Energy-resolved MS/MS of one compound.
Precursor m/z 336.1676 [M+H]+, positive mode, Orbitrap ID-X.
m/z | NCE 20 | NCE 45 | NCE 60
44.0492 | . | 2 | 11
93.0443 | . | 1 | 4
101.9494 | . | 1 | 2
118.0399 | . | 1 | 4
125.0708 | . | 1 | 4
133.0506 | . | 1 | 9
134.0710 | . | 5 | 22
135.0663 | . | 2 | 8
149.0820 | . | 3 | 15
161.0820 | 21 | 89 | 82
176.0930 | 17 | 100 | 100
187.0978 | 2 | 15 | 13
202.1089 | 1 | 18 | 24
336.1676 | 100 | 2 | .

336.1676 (C16H18N9+) is most intense at low collision energy but is overtaken by 176.0930 (C8H10N5+) at high collision energy.
Question: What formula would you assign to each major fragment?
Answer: 202.1089 C10H12N5+, 187.0978 C10H11N4+, 176.0930 C8H10N5+, 161.0820 C8H9N4+, 149.0820 C7H9N4+, 44.0492 C2H6N+
Question: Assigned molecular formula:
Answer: C16H17N9
Question: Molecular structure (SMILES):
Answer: Cn1cnc2c(N3CCN(c4ccn5nccc5n4)CC3)ncnc21
Question: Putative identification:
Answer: 9-methyl-6-(4-{pyrazolo[1,5-a]pyrimidin-5-yl}piperazin-1-yl)-9H-purine
